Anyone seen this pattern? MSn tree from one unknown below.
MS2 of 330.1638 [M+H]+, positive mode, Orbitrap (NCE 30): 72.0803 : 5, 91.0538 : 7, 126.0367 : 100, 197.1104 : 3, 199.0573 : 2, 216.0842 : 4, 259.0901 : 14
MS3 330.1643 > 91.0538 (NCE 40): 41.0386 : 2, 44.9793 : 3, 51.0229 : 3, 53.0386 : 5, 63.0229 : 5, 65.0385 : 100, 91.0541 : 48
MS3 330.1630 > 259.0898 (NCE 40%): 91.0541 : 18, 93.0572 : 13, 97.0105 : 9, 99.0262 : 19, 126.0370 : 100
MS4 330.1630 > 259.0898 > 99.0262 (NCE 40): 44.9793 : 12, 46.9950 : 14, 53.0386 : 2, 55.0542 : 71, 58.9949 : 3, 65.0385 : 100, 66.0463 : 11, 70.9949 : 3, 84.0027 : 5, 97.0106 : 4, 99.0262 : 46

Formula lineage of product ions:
C18H24N3OS+ -(C11H17N3OS)-> C7H7+
C18H24N3OS+ -(C4H9N)-> C14H15N2OS+ -(C9H8N2O)-> C5H7S+
1. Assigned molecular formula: C18H23N3OS
2. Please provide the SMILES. O=C(NCc1ccccc1)NCC(c1ccsc1)N1CCCC1
